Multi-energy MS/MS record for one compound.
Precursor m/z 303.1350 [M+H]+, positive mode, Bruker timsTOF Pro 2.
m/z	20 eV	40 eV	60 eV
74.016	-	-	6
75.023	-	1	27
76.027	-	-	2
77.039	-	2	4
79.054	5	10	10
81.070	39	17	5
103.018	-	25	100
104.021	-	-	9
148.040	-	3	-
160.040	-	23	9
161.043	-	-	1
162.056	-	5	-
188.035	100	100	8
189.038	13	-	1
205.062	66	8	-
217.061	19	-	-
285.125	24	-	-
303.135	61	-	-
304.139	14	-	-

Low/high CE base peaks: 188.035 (C10H6NO3+) / 103.018 (C7H3O+).
Can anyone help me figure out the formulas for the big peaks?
285.125 C16H17N2O3+; 217.061 C11H9N2O3+; 205.062 C10H9N2O3+; 188.035 C10H6NO3+; 160.040 C9H6NO2+; 103.018 C7H3O+; 81.070 C6H9+; 79.054 C6H7+
Which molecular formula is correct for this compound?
C16H18N2O4
In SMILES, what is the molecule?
O=C1c2cc(C(=O)NCCC3CCCO3)ccc2C(=O)N1C
